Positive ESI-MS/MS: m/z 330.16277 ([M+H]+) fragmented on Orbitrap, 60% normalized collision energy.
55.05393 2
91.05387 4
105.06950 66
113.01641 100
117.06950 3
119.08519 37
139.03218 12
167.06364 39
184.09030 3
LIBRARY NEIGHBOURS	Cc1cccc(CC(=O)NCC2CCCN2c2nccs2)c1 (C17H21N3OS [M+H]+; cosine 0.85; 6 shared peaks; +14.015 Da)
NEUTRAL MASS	329.1562
CANDIDATE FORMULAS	C16H25FNO3P (-0.3 ppm), C10H19N9O4 (-1.5 ppm), C12H26Cl2FN5 (+1.7 ppm), C18H23N3OS (-2.1 ppm), C10H22ClF2N7O (+3.8 ppm); 20 CHNOPSFCl formulas within 5 ppm
FORMULA	C18H23N3OS
DIAGNOSTIC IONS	91.05387 = benzyl/tropylium
SMILES	Cc1ccccc1CCC(=O)NC1CCN(c2nccs2)CC1
